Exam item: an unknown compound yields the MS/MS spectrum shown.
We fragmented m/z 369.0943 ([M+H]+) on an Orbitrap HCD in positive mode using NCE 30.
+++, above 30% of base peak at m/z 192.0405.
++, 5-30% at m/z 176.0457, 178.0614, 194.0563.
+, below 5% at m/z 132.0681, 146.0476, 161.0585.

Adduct [M+H]+ -> M = 369.0943 - 1.0073 = 368.0870 Da
Note: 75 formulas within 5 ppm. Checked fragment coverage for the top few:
C16H12N6O5 +0.3 ppm, 100%
C14H14F2N6O2S +0.9 ppm, 100%
C11H15F3N6O3S -2.2 ppm, 100%
C11H13ClN10O3 +2.6 ppm, 100%
C13H13FN6O6 -2.8 ppm, 100%
Candidate C16H12N6O5 preferred (+0.3 ppm, RDBE 14); candidates such as C11H13ClN10O3 achieve the same coverage only with more heteroatom kinds.
My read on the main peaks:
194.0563 C8H8N3O3+, loss of C8H5N3O2
192.0405 C8H6N3O3+, loss of C8H7N3O2
178.0614 C8H8N3O2+, loss of C8H5N3O3
176.0457 C8H6N3O2+, loss of C8H7N3O3
161.0585 C8H7N3O+, loss of C8H6N3O4
Verdict: O=[N+]([O-])c1ccc2nc(COCc3nc4ccc([N+](=O)[O-])cc4[nH]3)[nH]c2c1 (formula C16H12N6O5).
Which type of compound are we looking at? Organoheterocyclic compounds / Benzimidazoles
